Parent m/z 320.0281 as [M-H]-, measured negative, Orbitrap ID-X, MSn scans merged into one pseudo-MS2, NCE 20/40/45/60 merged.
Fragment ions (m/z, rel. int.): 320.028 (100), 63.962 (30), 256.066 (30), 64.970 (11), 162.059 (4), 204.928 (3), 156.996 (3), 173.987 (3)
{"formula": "C13H17Cl2NO2S", "smiles": "Cc1cc(Cl)c(Cl)cc1S(=O)(=O)NC1CCCCC1", "name": "4,5-dichloro-N-cyclohexyl-2-methylbenzenesulfonamide"}
